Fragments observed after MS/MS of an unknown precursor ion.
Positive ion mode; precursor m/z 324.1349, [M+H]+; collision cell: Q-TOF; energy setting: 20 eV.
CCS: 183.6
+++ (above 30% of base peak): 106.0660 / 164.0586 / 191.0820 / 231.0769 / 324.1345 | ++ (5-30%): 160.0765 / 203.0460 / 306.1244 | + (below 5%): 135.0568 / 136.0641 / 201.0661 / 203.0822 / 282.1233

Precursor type [M+H]+; M(neutral) = 324.1349 - 1.0073 = 323.1276 Da.
With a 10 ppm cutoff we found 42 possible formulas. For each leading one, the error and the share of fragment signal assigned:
C15H18FN3O4 -1.6 ppm, 100%
C9H19FN7O3P +1.6 ppm, 100%
C18H17N3O3 +2.0 ppm, 100%
C13H18ClN7O +4.6 ppm, 100%
C12H18N7O2P +5.1 ppm, 100%
Candidate C18H17N3O3 preferred (+2.0 ppm, RDBE 12); candidates such as C15H18FN3O4 achieve the same coverage only with more heteroatom kinds.
Identify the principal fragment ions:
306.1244 C18H16N3O2+, loss of water (H2O)
231.0769 C12H11N2O3+, loss of C6H7N
203.0460 C10H7N2O3+, loss of C8H11N
191.0820 C10H11N2O2+, loss of C8H7NO
164.0586 C8H8N2O2+, loss of C10H10NO
160.0765 C10H10NO+, loss of C8H8N2O2
106.0660 C7H8N+, loss of C11H10N2O3
The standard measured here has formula C18H17N3O3 and structure O=C1COc2cc(NC3CCN(c4ccccc4)C3=O)ccc2N1.
Mirror-image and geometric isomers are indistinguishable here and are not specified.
